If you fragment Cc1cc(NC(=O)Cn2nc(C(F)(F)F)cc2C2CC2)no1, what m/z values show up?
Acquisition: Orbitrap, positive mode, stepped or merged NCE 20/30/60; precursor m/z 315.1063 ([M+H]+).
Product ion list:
strong (>30%): 99.0550 [C4H7N2O+] 169.0571 [C8H7F2N2+] 189.0633 [C8H8F3N2+] 315.1059 [C13H14F3N4O2+]
medium (5-30%): 91.0541 111.0550 [C5H7N2O+] 139.0500 [C6H7N2O2+] 295.1002 [C13H13F2N4O2+]
